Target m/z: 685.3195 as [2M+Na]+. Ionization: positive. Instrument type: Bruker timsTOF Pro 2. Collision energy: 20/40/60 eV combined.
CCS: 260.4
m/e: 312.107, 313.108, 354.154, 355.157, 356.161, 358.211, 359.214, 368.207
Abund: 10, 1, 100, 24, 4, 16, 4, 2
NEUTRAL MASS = 331.1644
FORMULA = C16H21N5O3
PRECURSOR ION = C32H42N10NaO6+
FRAGMENTS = 354.154 C16H21N5NaO3+, 312.107 C13H15N5NaO3+
SMILES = CC(C)Oc1cc(C(=O)N2CCOC(c3nncn3C)C2)ccn1
